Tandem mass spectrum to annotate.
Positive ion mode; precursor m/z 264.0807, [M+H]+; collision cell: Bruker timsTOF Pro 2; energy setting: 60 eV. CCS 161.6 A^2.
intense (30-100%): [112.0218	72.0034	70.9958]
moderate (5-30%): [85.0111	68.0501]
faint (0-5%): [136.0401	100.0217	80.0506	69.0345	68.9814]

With [M+H]+ as the ion type, we get M = 264.0807 - 1.0073 = 263.0734.
Mass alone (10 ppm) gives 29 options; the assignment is C12H13N3O2S, error +2.2 ppm, RDBE 8.
Annotated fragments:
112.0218 C5H6NS+, loss of C7H8N2O2
68.0501 C4H6N+, loss of C8H8N2O2S
Each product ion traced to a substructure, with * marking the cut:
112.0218 *Cc1nc(C)cs1
Here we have 5-cyclopropyl-N-[(4-methyl-1,3-thiazol-2-yl)methyl]-1,2-oxazole-3-carboxamide, C12H13N3O2S, whose SMILES is Cc1csc(CNC(=O)c2cc(C3CC3)on2)n1.
